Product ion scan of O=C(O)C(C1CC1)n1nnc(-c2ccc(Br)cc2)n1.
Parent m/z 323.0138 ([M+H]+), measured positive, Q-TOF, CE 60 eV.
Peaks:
1) x=75.0239 y=4 (C6H3+)
2) x=76.0318 y=13 (C6H4+)
3) x=77.0392 y=9 (C6H5+)
4) x=91.0426 y=26
5) x=102.0349 y=10
6) x=103.0423 y=54
7) x=118.0531 y=40
8) x=154.9492 y=37 (C6H4Br+)
9) x=181.9604 y=100
10) x=182.9567 y=8
